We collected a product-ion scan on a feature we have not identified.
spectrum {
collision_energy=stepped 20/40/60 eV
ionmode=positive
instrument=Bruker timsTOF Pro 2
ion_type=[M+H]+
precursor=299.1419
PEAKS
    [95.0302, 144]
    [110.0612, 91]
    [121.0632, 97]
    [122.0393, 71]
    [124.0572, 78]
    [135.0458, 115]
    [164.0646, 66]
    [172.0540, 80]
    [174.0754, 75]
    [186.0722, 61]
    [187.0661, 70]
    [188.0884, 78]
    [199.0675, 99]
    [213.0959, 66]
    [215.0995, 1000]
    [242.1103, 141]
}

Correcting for [M+H]+, the parent compound comes out at 299.1419 - 1.0073 = 298.1346 Da.
The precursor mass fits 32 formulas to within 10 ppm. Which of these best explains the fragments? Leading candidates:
C15H15FN6 +1.3 ppm, 85%
C8H23N6O2PS +1.8 ppm, 87%
C10H18N8OS +7.4 ppm, 84%
Candidate C15H15FN6 preferred (+1.3 ppm, RDBE 11); candidates such as C8H23N6O2PS achieve the same coverage only with more heteroatom kinds.
Major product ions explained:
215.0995 C13H12FN2+, loss of C2H4N4
199.0675 C12H8FN2+, loss of C3H8N4
187.0661 C11H8FN2+, loss of C4H8N4
186.0722 C12H9FN+, loss of C3H7N5
95.0302 C6H4F+, loss of C9H12N6
These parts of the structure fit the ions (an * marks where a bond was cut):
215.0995 *Cc1nn(-c2ccc(F)cc2)c2c1CCC2
199.0675 *c1nn(-c2ccc(F)cc2)c2c1CCC2
95.0302 *c1ccc(F)cc1
Final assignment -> 1-{[1-(4-fluorophenyl)-1H,4H,5H,6H-cyclopenta[c]pyrazol-3-yl]methyl}-5-methyl-1H-1,2,3,4-tetrazole, C15H15FN6, Cc1nnnn1Cc1nn(-c2ccc(F)cc2)c2c1CCC2
